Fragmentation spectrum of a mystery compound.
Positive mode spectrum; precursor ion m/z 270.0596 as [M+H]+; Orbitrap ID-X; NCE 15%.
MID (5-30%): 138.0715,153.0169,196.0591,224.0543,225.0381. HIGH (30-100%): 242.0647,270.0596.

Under [M+H]+, neutral M equals 270.0596 - 1.0073 = 269.0523 Da.
Entry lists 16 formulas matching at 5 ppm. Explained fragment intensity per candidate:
C6H11F4NO6 +0.3 ppm, 12%
C10H6F3N5O -0.4 ppm, 73%
C12H12FNO3S +0.5 ppm, 100%
C6H13FN5O2PS +4.3 ppm, 23%
Since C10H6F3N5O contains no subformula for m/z 153.0169, and C12H12FNO3S yields C8H6FS+, the latter is preferred.
Formula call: C12H12FNO3S | +0.5 ppm | RDBE 7
Which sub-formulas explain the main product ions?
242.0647 C11H13FNO2S+, loss of carbon monoxide (CO)
225.0381 C11H10FO2S+, loss of formamide (or NH3 + CO) (CH3NO)
224.0543 C11H11FNOS+, loss of formic acid (or H2O + CO) (CH2O2)
196.0591 C10H11FNS+, loss of C2H2O3
153.0169 C8H6FS+, loss of C4H7NO3
138.0715 C8H9FN+, loss of C4H4O3S
These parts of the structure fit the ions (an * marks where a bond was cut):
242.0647 *NC(CSC(*)Cc1ccccc1F)C(=O)O
225.0381 *C(Cc1ccccc1F)SCC(*)C(=O)O
224.0543 *C1CSC(Cc2ccccc2F)C(=O)N1
153.0169 *SC(*)Cc1ccccc1F
It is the C12H12FNO3S compound drawn as O=C(O)C1CSC(Cc2ccccc2F)C(=O)N1.
